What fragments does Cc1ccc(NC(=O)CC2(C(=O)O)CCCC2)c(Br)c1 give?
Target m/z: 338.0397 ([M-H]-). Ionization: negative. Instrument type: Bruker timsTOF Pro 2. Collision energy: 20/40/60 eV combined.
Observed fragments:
78.919 100 Br-
104.051 7 C7H6N-
107.051 5 C7H7O-
109.066 26 C7H9O-
153.056 83 C8H9O3-
183.976 99 C7H7BrN-
338.040 32 C15H17BrNO3-
